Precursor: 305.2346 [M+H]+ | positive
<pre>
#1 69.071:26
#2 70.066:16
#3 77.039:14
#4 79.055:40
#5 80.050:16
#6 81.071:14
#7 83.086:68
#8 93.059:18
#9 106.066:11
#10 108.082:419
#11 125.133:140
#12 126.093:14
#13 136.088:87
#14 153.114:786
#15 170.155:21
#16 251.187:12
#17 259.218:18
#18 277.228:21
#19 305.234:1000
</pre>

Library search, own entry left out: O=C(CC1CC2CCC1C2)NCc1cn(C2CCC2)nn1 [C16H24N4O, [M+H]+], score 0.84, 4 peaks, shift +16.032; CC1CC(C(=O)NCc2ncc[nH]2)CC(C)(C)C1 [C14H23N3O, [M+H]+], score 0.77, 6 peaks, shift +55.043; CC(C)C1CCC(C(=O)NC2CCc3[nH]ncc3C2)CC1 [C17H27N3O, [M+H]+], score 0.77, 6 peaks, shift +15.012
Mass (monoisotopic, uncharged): 304.2263
Determine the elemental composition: C17H28N4O
DBE: 6
Identify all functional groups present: amide
Structure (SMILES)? CC1CC(C(=O)NCc2cn(C3CCC3)nn2)CC(C)(C)C1
Which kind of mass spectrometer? Bruker timsTOF Pro 2
Which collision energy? stepped 20/40/60 eV
CCS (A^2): 185.4
